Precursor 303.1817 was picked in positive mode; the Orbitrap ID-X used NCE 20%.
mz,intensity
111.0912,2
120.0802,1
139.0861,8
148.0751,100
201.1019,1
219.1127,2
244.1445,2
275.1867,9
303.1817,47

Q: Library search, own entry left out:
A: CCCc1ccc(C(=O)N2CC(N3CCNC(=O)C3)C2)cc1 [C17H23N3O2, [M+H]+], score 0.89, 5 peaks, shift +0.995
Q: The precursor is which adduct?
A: [M+H]+
Q: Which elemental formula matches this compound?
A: C16H22N4O2
Q: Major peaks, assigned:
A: 275.1867 C15H23N4O+; 148.0751 C9H10NO+; 139.0861 C7H11N2O+
Q: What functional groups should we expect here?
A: amide; lactam; tertiary amine; aniline nitrogen; benzene ring; piperazine
Q: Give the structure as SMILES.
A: CN(C)c1cccc(C(=O)N2CC(N3CCNC(=O)C3)C2)c1
